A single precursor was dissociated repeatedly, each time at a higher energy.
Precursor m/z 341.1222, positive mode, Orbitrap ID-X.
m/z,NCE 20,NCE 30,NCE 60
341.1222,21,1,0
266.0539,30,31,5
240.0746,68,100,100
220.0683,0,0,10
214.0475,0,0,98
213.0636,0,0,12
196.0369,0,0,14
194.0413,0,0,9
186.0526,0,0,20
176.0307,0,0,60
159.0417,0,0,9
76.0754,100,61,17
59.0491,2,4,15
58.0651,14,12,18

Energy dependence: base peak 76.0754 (C3H10NO+) at low CE -> 240.0746 (C11H9F3N3+) at high CE.
Question: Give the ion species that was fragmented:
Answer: [M+H]+
Question: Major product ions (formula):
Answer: 266.0539 C12H7F3N3O+; 240.0746 C11H9F3N3+; 220.0683 C11H8F2N3+; 76.0754 C3H10NO+; 59.0491 C3H7O+; 58.0651 C3H8N+
Question: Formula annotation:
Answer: C15H15F3N4O2
Question: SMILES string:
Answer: CC(CO)NC(=O)Nc1cnc(-c2cccc(C(F)(F)F)c2)cn1
